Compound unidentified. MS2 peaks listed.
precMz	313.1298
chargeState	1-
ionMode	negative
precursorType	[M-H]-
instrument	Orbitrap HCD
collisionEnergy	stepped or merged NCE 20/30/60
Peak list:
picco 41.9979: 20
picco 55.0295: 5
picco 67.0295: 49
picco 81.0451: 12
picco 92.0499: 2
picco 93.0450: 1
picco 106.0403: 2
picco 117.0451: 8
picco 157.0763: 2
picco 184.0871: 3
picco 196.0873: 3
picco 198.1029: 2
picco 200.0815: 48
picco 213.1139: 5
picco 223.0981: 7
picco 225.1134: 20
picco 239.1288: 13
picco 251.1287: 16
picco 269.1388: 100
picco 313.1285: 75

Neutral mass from [M-H]-: 313.1298 + 1.0073 = 314.1371 Da.
Considering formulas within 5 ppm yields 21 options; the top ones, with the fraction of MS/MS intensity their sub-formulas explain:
C10H19N8O2P +0.7 ppm, 62%
C16H18N4O3 -2.6 ppm, 98%
C8H20ClFN8O2 -3.5 ppm, 73%
Flag: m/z 251.1287 has no C8H20ClFN8O2-derived formula; C16H18N4O3 gives C15H15N4-.
Final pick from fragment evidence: C16H18N4O3, at -2.6 ppm, RDBE 10.
Annotated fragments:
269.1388 C15H17N4O-, loss of carbon dioxide (CO2)
251.1287 C15H15N4-, loss of CH2O3
239.1288 C14H15N4-, loss of C2H2O3
225.1134 C13H13N4-, loss of C3H4O3
223.0981 C13H11N4-, loss of C3H6O3
213.1139 C12H13N4-, loss of C4H4O3
200.0815 C11H10N3O-, loss of C5H7NO2
196.0873 C12H10N3-, loss of C4H7NO3
117.0451 C7H5N2-, loss of C9H12N2O3
Observed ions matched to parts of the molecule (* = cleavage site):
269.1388 *c1ccccc1Nc1cc(C)nc(N2CCOCC2)n1
Answer: C16H18N4O3, Cc1cc(Nc2ccccc2C(=O)O)nc(N2CCOCC2)n1
